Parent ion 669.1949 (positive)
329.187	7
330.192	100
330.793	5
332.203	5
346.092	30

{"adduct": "[2M+Na]+", "formula": "C15H18ClN3O3", "precursor_ion": "C30H36Cl2N6NaO6+", "fragments": "346.092 C15H18ClN3NaO3+", "instrument": "Bruker timsTOF Pro 2", "collision_energy": "20 eV", "ccs": "246.6"}
